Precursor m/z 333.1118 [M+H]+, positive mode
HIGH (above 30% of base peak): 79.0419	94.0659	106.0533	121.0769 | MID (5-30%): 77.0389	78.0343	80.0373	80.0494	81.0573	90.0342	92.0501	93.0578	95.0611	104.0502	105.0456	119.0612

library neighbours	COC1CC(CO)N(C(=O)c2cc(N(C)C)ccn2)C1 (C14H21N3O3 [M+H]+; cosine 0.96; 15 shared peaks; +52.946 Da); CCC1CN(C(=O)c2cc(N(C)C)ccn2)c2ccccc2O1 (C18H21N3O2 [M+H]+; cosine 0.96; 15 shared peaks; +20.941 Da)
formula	C16H17ClN4O2
fragments	121.0769 C7H9N2+, 106.0533 C6H6N2+, 105.0456 C6H5N2+, 95.0611 C5H7N2+, 92.0501 C6H6N+, 90.0342 C6H4N+, 80.0494 C5H6N+, 79.0419 C5H5N+
diagnostic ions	77.0389 = phenyl
smiles	CC(=O)Nc1ccc(NC(=O)c2cc(N(C)C)ccn2)c(Cl)c1
instrument	Bruker timsTOF Pro 2
collision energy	60 eV
ccs	179.6
